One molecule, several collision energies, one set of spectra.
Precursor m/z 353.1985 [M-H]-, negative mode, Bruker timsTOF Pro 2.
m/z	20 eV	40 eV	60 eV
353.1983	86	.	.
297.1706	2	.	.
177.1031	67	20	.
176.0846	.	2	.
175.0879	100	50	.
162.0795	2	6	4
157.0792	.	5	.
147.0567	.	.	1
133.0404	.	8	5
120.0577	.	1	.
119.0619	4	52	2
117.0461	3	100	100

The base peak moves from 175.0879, C10H11N2O-, at the lowest energy to 117.0461, C7H5N2-, at the highest.
{"formula": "C20H26N4O2", "smiles": "CCc1nn(C)c(CC)c1CC(=O)N1CC(C)C(=O)Nc2ccccc21", "name": "5-[2-(3,5-diethyl-1-methyl-1H-pyrazol-4-yl)acetyl]-3-methyl-2,3,4,5-tetrahydro-1H-1,5-benzodiazepin-2-one"}
